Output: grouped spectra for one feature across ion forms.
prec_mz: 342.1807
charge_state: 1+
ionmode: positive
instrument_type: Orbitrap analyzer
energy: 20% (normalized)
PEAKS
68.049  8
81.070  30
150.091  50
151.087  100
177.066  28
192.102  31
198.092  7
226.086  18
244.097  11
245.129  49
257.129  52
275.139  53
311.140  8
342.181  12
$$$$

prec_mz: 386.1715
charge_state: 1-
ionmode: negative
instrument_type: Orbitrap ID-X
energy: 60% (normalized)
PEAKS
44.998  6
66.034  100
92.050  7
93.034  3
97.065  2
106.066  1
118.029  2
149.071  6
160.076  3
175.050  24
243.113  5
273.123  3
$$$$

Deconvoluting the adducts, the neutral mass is 341.1734 from 342.1807 as [M+H]+; 341.1733 from 386.1715 as [M+HCOO]-.
formula	C19H23N3O3
fragments	from the [M+H]+ precursor, 275.139 C15H19N2O3+; 257.129 C15H17N2O2+; 245.129 C14H17N2O2+; 151.087 C8H11N2O+; 150.091 C9H12NO+
smiles	CNC(=O)c1cccc(NC(=O)CC2(n3cccc3)CCOCC2)c1
